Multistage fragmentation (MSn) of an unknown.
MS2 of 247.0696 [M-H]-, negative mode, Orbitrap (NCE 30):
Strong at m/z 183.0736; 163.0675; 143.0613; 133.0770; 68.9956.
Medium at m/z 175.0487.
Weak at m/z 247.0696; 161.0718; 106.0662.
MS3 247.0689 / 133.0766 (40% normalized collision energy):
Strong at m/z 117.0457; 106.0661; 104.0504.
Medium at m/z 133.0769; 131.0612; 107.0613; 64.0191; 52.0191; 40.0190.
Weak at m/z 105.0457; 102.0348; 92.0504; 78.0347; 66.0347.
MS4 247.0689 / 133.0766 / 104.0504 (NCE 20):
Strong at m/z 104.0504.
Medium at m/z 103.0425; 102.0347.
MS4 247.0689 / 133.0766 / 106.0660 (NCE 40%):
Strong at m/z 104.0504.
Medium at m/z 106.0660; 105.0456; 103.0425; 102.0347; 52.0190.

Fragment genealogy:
C10H10F3N2O2-, minus C2HF3O2 gives C8H9N2-, minus CH3N gives C7H6N-
C10H10F3N2O2-, minus C2HF3O2 gives C8H9N2-, minus CHN gives C7H8N-
{"formula": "C10H11F3N2O2", "smiles": "CC(C(=O)O)n1nc(C(F)(F)F)c2c1CCC2"}
